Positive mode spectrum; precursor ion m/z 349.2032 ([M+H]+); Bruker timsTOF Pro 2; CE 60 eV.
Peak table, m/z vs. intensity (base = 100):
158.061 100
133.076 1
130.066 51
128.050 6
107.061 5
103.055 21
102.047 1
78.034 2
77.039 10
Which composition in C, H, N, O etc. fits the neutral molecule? C21H24N4O
Structure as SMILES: CN(C(=O)c1cn(C)c2ccccc12)C1CCN(c2ccccn2)CC1
